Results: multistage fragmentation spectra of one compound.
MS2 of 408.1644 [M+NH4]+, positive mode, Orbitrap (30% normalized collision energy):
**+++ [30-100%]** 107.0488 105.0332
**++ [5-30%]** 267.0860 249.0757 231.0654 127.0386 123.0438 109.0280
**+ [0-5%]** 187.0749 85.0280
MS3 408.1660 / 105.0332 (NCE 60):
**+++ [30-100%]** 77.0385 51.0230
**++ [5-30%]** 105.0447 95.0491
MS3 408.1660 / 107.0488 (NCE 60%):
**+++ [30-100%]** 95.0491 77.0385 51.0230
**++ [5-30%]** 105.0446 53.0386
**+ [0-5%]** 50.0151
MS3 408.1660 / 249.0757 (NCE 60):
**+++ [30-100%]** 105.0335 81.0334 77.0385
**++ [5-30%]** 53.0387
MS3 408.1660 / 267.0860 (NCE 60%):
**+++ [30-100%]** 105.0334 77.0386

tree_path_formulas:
C20H26NO8+, minus C13H21NO7 gives C7H5O+
C20H26NO8+, minus C13H19NO7 gives C7H7O+
C20H26NO8+, minus C7H13NO3 gives C13H13O5+
C20H26NO8+, minus C7H11NO2 gives C13H15O6+
1. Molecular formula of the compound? C20H22O8
2. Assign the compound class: Carbohydrates and carbohydrate conjugates
3. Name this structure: Populin
4. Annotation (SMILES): O=C(OCC1OC(Oc2ccccc2CO)C(O)C(O)C1O)c1ccccc1
